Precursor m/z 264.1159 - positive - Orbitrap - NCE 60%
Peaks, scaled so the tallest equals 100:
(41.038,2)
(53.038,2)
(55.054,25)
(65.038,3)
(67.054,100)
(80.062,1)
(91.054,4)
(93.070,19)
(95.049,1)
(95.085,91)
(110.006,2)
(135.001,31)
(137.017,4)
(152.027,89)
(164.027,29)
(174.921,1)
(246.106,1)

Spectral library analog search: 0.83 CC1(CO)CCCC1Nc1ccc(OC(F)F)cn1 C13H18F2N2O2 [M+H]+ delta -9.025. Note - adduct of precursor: [M+H]+. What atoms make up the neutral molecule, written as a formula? C13H17N3OS. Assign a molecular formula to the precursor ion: C13H18N3OS+. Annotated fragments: 152.027 C6H6N3S+, 95.085 C7H11+, 67.054 C5H7+. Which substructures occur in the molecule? alcohol, thiophene, pyrimidine. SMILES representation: C1CCCC(O)(CNc2ncnc3sccc23)C1.
